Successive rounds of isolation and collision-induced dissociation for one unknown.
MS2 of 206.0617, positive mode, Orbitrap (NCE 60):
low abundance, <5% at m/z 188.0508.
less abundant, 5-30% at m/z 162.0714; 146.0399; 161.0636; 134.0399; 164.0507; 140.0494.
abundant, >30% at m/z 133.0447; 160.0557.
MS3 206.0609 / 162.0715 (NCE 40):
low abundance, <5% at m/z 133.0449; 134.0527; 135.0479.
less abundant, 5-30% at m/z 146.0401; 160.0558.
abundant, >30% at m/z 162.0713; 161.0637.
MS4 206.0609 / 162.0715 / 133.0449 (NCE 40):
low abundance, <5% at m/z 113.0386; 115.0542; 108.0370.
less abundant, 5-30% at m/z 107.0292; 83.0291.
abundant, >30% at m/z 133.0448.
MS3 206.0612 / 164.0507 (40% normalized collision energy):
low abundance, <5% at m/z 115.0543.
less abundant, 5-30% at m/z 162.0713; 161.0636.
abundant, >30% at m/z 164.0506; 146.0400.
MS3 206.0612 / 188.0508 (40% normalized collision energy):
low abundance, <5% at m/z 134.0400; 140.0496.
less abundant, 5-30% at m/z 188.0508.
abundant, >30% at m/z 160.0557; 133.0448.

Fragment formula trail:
C11H9FNO2+, minus CO2 gives C10H9FN+, minus CH3N gives C9H6F+
C11H9FNO2+, minus C2H2O gives C9H7FNO+
C11H9FNO2+, minus H2O gives C11H7FNO+
PRECURSOR_TYPE:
[M+H]+
Based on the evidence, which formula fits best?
C11H8FNO2
Inferred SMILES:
Cc1nc2cc(F)ccc2cc1C(=O)O
